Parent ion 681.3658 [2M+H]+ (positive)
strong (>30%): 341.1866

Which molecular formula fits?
C20H24N2O3
Which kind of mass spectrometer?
Bruker timsTOF Pro 2
Which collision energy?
20 eV
CCS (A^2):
264.9
